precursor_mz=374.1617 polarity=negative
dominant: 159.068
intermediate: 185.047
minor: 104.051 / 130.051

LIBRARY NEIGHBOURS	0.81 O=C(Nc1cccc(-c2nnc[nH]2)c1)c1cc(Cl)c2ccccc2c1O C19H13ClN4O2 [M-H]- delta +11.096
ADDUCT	[M-H]-
FORMULA	C21H21N5O2
FRAGMENTS	185.047 C9H5N4O-; 159.068 C8H7N4-
RDBE	14
SMILES	O=C(Nc1cc(-c2ccncc2)n[nH]1)C1CCN(C(=O)c2ccccc2)CC1
INSTRUMENT	Bruker timsTOF Pro 2
COLLISION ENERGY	60 eV
CCS	212.9
